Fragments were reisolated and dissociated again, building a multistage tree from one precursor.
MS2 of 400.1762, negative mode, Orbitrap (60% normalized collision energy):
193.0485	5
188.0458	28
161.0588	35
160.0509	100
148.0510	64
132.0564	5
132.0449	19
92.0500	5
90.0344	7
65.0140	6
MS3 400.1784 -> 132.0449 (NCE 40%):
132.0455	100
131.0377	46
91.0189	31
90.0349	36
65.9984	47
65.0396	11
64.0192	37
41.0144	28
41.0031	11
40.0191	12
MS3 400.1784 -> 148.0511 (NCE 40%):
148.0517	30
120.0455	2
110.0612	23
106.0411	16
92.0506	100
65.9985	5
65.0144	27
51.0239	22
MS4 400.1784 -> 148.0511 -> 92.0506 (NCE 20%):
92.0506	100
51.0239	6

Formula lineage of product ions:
C23H22N5O2- -(C15H16N4O)-> C8H6NO-
C23H22N5O2- -(C16H16N2O)-> C7H6N3O- -(CN2O)-> C6H6N-
- Give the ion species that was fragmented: [M-H]-
- Which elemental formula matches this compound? C23H23N5O2
- Structure, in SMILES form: Cc1nc2cc[nH]n2c(=O)c1CC(=O)N(Cc1ccccc1)C(C)c1ccccn1
